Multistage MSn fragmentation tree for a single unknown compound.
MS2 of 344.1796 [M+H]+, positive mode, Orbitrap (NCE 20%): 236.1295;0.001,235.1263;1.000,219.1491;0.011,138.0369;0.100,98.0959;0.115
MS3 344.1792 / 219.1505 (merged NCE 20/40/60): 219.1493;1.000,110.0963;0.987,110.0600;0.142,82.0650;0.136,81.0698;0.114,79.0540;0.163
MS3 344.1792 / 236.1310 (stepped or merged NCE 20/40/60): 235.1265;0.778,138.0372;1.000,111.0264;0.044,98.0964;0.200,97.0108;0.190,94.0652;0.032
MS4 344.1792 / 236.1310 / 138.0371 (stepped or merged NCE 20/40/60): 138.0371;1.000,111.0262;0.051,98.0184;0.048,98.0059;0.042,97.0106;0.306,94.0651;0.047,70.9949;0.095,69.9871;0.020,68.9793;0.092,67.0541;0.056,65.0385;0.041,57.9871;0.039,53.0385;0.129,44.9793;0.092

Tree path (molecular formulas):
C19H26N3OS+, minus C6H7NS gives C13H19N2O+
Question: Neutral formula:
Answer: C19H25N3OS
Question: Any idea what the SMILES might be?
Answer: Cc1cccnc1OCC1CCN(Cc2nc3c(s2)CCC3)CC1
